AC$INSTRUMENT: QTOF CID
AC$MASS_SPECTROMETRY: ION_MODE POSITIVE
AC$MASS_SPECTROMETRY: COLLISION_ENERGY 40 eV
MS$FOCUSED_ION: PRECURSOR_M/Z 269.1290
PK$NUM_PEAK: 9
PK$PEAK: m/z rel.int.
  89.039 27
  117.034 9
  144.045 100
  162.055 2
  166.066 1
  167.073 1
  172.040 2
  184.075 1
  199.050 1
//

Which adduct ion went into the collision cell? [M+H]+. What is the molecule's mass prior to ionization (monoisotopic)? 268.1212. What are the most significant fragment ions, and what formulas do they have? 144.045 C9H6NO+. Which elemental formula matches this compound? C16H16N2O2. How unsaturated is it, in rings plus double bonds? 10. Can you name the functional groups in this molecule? amide; benzene ring; pyridine. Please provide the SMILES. N(CC=C)(CC=C)C(=O)c1cc2ccccc2c(=O)[nH]1. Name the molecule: 1-oxo-N,N-bis(prop-2-en-1-yl)-1,2-dihydroisoquinoline-3-carboxamide.
